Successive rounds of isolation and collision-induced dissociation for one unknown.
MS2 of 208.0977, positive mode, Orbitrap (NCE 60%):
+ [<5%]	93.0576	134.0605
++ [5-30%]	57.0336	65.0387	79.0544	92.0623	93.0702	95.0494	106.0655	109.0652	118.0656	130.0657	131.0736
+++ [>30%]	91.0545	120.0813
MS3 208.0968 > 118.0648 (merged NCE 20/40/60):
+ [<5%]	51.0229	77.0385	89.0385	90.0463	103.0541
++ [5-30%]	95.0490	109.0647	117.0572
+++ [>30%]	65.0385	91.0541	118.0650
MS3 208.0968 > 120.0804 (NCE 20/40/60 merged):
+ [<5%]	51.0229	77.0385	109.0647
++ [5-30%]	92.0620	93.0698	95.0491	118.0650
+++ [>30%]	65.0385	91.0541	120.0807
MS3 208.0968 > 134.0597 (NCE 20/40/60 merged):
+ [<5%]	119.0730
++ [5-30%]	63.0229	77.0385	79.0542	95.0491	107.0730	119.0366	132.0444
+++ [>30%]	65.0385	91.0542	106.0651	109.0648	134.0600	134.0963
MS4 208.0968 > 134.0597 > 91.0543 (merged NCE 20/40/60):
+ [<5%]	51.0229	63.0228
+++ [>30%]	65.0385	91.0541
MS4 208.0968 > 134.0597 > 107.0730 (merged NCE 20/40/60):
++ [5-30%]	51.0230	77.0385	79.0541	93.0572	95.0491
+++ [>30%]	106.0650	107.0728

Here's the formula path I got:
C11H14NO3+ -(C3H6O3)-> C8H8N+
C11H14NO3+ -(C3H4O3)-> C8H10N+
C11H14NO3+ -(C3H6O2)-> C8H8NO+ -(CHNO)-> C7H7+
ADDUCT: [M+H]+
FORMULA: C11H13NO3
SMILES: Cc1cccc(N2CC(CO)OC2=O)c1
NAME: Toloxatone
